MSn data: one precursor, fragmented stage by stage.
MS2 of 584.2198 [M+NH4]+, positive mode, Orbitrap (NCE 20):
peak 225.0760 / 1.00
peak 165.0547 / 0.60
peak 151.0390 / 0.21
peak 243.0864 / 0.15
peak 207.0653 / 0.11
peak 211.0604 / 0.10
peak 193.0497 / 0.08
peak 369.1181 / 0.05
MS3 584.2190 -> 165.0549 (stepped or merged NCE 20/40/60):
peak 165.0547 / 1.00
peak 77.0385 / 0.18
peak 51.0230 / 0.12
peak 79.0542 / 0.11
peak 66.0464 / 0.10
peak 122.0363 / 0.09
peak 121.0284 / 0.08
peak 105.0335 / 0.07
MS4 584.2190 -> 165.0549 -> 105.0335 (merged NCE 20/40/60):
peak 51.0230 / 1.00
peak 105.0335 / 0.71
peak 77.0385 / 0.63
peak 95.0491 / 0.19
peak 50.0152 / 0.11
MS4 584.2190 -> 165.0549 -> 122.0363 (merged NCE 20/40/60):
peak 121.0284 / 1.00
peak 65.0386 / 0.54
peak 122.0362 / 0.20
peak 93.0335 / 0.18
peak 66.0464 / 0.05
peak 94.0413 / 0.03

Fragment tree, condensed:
C23H38NO16+ -(C14H29NO13)-> C9H9O3+ -(C2H4O2)-> C7H5O+
C23H38NO16+ -(C14H29NO13)-> C9H9O3+ -(C2H3O)-> C7H6O2+
Which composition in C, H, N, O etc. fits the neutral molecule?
C23H34O16
To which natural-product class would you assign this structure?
Terpenoids > Monoterpenoids > Secoiridoid monoterpenoids
Which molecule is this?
Methyl glucooleoside
Connectivity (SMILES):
CC=C1C(OC2OC(CO)C(O)C(O)C2O)OC=C(C(=O)OC)C1CC(=O)OC1OC(CO)C(O)C(O)C1O
